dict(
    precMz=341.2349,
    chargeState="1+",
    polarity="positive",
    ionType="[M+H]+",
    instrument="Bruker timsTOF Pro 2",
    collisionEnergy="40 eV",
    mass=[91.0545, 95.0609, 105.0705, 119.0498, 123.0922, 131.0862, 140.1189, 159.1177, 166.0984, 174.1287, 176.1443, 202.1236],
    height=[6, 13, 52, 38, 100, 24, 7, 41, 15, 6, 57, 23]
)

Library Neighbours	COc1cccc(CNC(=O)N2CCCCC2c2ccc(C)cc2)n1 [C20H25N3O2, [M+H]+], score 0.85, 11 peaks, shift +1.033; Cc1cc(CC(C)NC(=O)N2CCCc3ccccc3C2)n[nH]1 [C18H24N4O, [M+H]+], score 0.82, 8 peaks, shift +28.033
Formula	C20H28N4O
Smiles	Cc1ccc(C2CCCCN2C(=O)NC(C)Cc2cc(C)[nH]n2)cc1
